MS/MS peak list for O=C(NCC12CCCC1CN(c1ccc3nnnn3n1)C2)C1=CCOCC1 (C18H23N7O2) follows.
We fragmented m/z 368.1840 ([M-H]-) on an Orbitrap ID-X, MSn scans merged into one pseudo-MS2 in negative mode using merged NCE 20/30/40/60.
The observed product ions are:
large (> 30 %): [91.030, 131.038, 368.184]
medium (5–30 %): [41.998, 66.034, 126.056, 161.048, 188.059]
small (≤ 5 %): [64.019, 65.998, 98.061, 173.108]
